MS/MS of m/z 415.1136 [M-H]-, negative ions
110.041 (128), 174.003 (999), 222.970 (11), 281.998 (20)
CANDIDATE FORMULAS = C19H15F3N6O2 (0.0 ppm), C21H21FN2O4S (+0.6 ppm), C13H21Cl2F3N8 (-2.3 ppm), C15H22FN6O3PS (+3.1 ppm), C18H19F3N2O6 (+3.3 ppm); 113 CHNOPSFCl formulas within 5 ppm
FORMULA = C21H21FN2O4S
FRAGMENTS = 174.003 C6H5FNO2S-
NAME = Ramatroban
SMILES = O=C(O)CCn1c2c(c3ccccc31)CC(NS(=O)(=O)c1ccc(F)cc1)CC2
INSTRUMENT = Orbitrap ID-X
COLLISION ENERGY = NCE 60
